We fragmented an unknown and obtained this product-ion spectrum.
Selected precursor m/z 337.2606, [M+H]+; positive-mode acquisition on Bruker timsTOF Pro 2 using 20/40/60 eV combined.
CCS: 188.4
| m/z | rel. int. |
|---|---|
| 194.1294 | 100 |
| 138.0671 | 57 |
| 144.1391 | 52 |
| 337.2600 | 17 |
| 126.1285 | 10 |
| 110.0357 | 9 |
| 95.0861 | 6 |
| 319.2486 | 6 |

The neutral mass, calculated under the [M+H]+ assumption, is 337.2606 - 1.0073 = 336.2533 Da.
A 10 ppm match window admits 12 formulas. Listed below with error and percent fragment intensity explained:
C18H32N4O2 +2.4 ppm, 100%
C16H37N2O3P -2.5 ppm, 97%
C17H37ClN2O2 -3.1 ppm, 93%
Fragments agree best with C18H32N4O2, which has 5 rings plus double bonds and a +2.4 ppm error.
Formulas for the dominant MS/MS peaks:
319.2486 C18H31N4O+, loss of water (H2O)
194.1294 C10H16N3O+, loss of C8H17NO
144.1391 C8H18NO+, loss of C10H15N3O
138.0671 C6H8N3O+, loss of C12H25NO
126.1285 C8H16N+, loss of C10H17N3O2
95.0861 C7H11+, loss of C11H22N4O2
Product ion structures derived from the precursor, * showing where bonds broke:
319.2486 *C1CCCCC1CN(C)C(=O)Nc1cnn(CC(C)C)c1CC
194.1294 *C(=O)Nc1cnn(CC(C)C)c1CC
144.1391 *N(C)CC1CCCCC1O
138.0671 *C(=O)Nc1cnn(*)c1CC
Annotated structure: 3-[5-ethyl-1-(2-methylpropyl)-1H-pyrazol-4-yl]-1-[(2-hydroxycyclohexyl)methyl]-1-methylurea (C18H32N4O2), CCc1c(NC(=O)N(C)CC2CCCCC2O)cnn1CC(C)C
